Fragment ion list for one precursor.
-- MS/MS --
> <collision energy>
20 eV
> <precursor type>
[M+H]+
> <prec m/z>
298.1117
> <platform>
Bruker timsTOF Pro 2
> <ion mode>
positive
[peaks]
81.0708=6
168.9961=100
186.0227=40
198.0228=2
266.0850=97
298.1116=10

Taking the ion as [M+H]+, the neutral mass is 298.1117 - 1.0073 = 297.1044 Da.
formula_candidates=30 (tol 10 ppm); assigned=C14H19NO4S; error=+3.2 ppm; rdbe=6
Fragment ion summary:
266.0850 C13H16NO3S+, loss of methanol (CH4O)
186.0227 C7H8NO3S+, loss of C7H12O
168.9961 C7H5O3S+, loss of C7H15NO
81.0708 C6H9+, loss of C8H11NO4S
Fragment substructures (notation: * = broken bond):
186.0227 *NC(=O)c1ccc(C(=O)OC)s1
168.9961 *C(=O)c1ccc(C(=O)OC)s1
81.0708 *C1CCCCC1*
The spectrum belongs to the C14H19NO4S compound COC(=O)c1ccc(C(=O)NC2CCCCC2OC)s1.
WARNING: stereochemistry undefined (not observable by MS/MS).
